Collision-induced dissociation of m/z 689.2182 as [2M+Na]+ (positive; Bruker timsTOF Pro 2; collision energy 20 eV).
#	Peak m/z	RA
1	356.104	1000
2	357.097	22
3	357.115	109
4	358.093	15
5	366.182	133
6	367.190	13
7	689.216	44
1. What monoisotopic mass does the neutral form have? 333.1147
2. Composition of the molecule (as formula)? C16H19N3O3S
